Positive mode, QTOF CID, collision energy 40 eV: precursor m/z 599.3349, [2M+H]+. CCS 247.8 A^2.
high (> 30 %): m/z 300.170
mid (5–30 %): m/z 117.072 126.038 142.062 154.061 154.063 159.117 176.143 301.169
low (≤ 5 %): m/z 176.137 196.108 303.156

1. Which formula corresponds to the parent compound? C17H21N3O2
2. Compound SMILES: Cc1[nH]c(=O)[nH]c1C(=O)N1CC(C)(C)CC1c1ccccc1
3. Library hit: 4-(4,4-dimethyl-2-phenylpyrrolidine-1-carbonyl)-5-methyl-2,3-dihydro-1H-imidazol-2-one
